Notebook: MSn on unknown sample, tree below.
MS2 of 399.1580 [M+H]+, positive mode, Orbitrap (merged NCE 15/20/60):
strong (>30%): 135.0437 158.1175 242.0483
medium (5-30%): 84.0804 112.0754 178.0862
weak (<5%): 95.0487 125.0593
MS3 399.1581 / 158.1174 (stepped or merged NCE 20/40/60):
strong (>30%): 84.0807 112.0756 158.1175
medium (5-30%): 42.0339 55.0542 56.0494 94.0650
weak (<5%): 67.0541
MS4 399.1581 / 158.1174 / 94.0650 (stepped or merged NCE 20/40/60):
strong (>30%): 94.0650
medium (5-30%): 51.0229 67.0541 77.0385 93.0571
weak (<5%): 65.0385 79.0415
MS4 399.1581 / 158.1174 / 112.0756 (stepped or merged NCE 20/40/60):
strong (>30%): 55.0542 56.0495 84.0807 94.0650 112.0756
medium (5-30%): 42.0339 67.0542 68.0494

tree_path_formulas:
C18H27N2O6S+, minus C10H11NO4S gives C8H16NO2+, minus C2H8O2 gives C6H8N+
C18H27N2O6S+, minus C10H11NO4S gives C8H16NO2+, minus C2H6O gives C6H10NO+
Chemical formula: C18H26N2O6S. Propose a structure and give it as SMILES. CCOC(=O)C1CCN(S(=O)(=O)CCNC(=O)c2ccc(OC)cc2)CC1.
